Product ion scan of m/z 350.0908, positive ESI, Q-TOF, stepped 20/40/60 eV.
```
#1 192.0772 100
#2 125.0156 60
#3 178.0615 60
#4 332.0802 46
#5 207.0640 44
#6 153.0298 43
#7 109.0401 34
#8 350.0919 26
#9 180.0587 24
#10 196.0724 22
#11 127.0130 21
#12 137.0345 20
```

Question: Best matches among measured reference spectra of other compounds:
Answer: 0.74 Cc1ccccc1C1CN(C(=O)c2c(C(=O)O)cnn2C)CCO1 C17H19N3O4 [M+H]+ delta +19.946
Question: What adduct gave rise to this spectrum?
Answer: [M+H]+
Question: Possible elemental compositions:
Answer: C16H16ClN3O4 (+1.7 ppm), C14H21ClNO5P (-3.0 ppm), C17H14F3N3S (-7.2 ppm), C10H14F2N7O3P (-8.2 ppm), C17H19NO3S2 (+8.3 ppm); 100 CHNOPSFCl formulas within 10 ppm
Question: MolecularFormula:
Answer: C16H16ClN3O4
Question: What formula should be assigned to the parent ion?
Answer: C16H17ClN3O4+
Question: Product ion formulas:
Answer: 332.0802 C16H15ClN3O3+, 192.0772 C9H10N3O2+, 178.0615 C8H8N3O2+, 153.0298 C6H5N2O3+, 125.0156 C7H6Cl+
Question: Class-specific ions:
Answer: 125.0156 = chlorobenzyl
Question: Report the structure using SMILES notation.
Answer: Cn1ncc(C(=O)O)c1C(=O)N1CCOC(c2ccc(Cl)cc2)C1
